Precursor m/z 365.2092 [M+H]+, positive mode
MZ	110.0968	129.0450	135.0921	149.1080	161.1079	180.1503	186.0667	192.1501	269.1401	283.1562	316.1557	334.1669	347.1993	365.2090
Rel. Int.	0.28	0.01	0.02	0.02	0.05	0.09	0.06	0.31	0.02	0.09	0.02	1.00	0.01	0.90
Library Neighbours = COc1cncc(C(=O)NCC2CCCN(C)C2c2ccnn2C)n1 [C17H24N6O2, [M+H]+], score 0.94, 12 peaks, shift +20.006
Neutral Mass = 364.2012
Candidate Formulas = C12H26ClFN10 (+1.3 ppm), C22H27F3O (+1.4 ppm), C20H24N6O (+2.1 ppm), C19H34ClFOS (+4.5 ppm), C22H33ClS (+7.6 ppm); 42 CHNOPSFCl formulas within 10 ppm
Formula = C20H24N6O
Fragments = 334.1669 C19H20N5O+; 283.1562 C16H19N4O+; 192.1501 C11H18N3+; 180.1503 C10H18N3+; 110.0968 C7H12N+
Smiles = n1cc(C(=O)NCC2CCCN(C)C2c2ccnn2C)nc2ccccc12
Name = N-{[(2R,3S)-1-methyl-2-(1-methyl-1H-pyrazol-5-yl)piperidin-3-yl]methyl}quinoxaline-2-carboxamide
Instrument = Bruker timsTOF Pro 2
Collision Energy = 20 eV
Ccs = 193.6
